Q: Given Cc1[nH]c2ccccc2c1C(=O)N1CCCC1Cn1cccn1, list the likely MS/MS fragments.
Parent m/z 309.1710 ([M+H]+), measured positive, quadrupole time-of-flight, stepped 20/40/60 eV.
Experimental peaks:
77.039	4;
84.081	22;
103.054	9;
128.050	2;
130.066	23;
152.119	51;
158.061	100;
241.134	4
Collision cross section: 173.8
